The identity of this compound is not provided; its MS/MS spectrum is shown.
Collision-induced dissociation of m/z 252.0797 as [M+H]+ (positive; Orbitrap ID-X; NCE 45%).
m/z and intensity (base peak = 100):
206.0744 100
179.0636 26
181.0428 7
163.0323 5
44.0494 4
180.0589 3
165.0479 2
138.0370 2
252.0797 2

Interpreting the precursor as [M+H]+ gives M = 252.0797 - 1.0073, i.e. 251.0724 Da.
Considering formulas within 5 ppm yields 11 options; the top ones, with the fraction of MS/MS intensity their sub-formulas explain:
C10H15ClFNO3 -0.1 ppm, 79%
C11H13N3O2S -1.7 ppm, 100%
C5H12F3N3O5 -1.9 ppm, 73%
C8H11F2N3O4 +2.6 ppm, 5%
The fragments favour C11H13N3O2S (-1.7 ppm; RDBE 7).
My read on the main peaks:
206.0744 C10H12N3S+, loss of formic acid (or H2O + CO) (CH2O2)
163.0323 C8H7N2S+, loss of C3H7NO2
44.0494 C2H6N+, loss of C9H8N2O2S
For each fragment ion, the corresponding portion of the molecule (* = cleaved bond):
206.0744 *C(C)Nc1ncnc2sc(C)c(C)c12
163.0323 *c1ncnc2sc(C)c(C)c12
Compound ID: 2-(5,6-Dimethyl-thieno[2,3-d]pyrimidin-4-ylamino)-propionic acid; molecular formula C11H13N3O2S; SMILES Cc1sc2ncnc(NC(C)C(=O)O)c2c1C
